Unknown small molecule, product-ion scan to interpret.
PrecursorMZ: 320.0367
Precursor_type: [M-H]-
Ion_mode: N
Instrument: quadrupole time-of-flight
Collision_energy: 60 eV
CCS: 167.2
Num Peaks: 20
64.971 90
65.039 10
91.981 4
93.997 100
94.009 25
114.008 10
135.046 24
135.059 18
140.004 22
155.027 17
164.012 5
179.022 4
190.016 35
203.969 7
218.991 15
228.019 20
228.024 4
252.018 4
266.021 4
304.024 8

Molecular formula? C12H16ClNO5S
Structure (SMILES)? c1c(Cl)cc(S(=O)(=O)N(C)C(C)C(=O)O)cc1COC
